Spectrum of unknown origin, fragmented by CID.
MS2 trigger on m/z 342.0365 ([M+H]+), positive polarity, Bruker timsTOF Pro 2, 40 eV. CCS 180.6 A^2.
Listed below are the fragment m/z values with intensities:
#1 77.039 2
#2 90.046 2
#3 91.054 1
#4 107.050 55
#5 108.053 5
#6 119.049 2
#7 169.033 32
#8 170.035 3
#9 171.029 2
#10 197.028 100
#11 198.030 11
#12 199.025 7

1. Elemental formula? C15H13ClFNO3S
2. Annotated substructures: amide; benzene ring; aryl fluoride; aryl chloride
3. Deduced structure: Cc1ccc(S(C)(=O)=O)cc1C(=O)Nc1cccc(Cl)c1F
